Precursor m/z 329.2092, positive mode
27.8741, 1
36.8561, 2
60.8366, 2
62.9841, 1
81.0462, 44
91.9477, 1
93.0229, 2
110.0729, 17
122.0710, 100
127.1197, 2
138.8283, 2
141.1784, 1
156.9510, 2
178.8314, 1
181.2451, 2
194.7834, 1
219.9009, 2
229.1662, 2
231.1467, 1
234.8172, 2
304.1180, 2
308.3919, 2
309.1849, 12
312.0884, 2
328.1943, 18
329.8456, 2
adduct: [M+H]+
formula: C17H24N6O
rdbe: 9
smiles: CCN1C(=O)CCC(CNc2ccnc(C)n2)C1c1cnn(C)c1
instrument: Bruker timsTOF Pro 2
collision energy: 40 eV
ccs: 190.9
